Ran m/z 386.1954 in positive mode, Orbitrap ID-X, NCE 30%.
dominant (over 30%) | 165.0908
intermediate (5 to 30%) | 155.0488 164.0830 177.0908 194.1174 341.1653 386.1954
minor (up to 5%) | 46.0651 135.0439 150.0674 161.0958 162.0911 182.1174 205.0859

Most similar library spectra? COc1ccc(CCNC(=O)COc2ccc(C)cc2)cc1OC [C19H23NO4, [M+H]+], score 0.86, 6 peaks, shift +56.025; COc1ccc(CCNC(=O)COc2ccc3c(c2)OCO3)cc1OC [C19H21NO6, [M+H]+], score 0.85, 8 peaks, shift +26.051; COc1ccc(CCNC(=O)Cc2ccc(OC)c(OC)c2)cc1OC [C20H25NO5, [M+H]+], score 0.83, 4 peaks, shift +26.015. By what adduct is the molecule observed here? [M+H]+. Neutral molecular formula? C22H27NO5.
